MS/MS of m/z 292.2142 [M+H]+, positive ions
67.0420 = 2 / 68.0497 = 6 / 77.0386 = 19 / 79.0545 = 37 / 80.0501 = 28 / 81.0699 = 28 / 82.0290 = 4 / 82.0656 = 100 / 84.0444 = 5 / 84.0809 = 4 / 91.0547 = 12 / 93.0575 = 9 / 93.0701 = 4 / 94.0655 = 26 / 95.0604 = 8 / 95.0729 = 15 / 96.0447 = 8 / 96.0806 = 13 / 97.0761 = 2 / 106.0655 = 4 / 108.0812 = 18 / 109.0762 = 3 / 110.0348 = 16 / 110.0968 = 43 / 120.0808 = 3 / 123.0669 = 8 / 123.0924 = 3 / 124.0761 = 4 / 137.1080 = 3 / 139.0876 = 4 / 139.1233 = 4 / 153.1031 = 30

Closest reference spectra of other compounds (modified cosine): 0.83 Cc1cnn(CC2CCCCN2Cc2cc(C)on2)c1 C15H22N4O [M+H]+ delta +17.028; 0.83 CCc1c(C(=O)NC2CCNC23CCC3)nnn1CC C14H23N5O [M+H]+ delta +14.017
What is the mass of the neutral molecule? 291.2059
State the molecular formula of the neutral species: C15H25N5O
Assign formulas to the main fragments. 153.1031 C8H13N2O+; 110.0968 C7H12N+; 94.0655 C6H8N+; 82.0656 C5H8N+; 81.0699 C6H9+; 80.0501 C5H6N+; 79.0545 C6H7+; 77.0386 C6H5+
Annotation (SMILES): C1CC2CCN1CC2N(C)C(=O)c1nnn(C(C)C)c1C
Instrument: Bruker timsTOF Pro 2
Collision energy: 60 eV
CCS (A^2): 177.8
